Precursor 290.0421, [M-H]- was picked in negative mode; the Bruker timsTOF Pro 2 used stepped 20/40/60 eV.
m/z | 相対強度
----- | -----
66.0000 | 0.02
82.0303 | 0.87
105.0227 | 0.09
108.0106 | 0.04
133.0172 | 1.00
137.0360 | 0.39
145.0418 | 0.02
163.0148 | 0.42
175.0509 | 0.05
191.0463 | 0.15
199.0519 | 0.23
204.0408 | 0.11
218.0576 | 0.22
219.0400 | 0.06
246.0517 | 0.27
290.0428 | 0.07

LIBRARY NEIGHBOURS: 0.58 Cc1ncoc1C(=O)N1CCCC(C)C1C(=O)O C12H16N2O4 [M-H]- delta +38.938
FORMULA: C12H9N3O6
FRAGMENTS: 246.0517 C11H8N3O4-, 163.0148 C7H3N2O3-, 137.0360 C6H5N2O2-, 133.0172 C7H3NO2-, 82.0303 C4H4NO-
NEUTRAL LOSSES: CO2 (carbon dioxide) to 246.0517
RDBE: 10
GROUPS: carboxylic acid; amide; nitro; benzene ring
SMILES: Cc1cc(C(=O)Nc2cc(C(=O)O)cc([N+](=O)[O-])c2)no1
